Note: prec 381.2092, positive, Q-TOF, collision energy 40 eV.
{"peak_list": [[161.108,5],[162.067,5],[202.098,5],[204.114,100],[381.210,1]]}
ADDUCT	[M+H]+
FORMULA	C22H25FN4O
FRAGMENTS	204.114 C11H14N3O+; 202.098 C11H12N3O+; 162.067 C8H8N3O+
RDBE	12
SMILES	O=C(NCc1ccc(N2CCCC2)nc1)N1CC=C(c2ccc(F)cc2)CC1
